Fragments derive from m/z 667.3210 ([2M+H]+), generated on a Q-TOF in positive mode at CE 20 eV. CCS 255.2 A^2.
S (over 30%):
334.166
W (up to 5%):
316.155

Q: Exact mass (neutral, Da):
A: 333.1576
Q: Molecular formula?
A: C18H23NO5
Q: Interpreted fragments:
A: 334.166 C18H24NO5+
Q: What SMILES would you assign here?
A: O=C(O)C1c2ccccc2OCCN1C(=O)CCC1CCOCC1
